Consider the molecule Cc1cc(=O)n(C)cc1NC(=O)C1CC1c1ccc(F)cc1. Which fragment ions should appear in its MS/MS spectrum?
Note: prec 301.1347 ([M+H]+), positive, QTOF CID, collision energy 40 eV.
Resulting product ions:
abundant [over 30%]:
138.0794	139.0870 [C7H11N2O+]	165.0665 [C8H9N2O2+]
less abundant [5 to 30%]:
94.0652 [C6H8N+]	124.0635 [C6H8N2O+]	135.0611 [C9H8F+]	140.0711	145.0457 [C10H6F+]	301.1341 [C17H18FN2O2+]
low abundance [up to 5%]:
112.0755	121.0765 [C7H9N2+]	123.0559	163.0560 [C10H8FO+]	283.1240 [C17H16FN2O+]
Collision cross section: 180.0
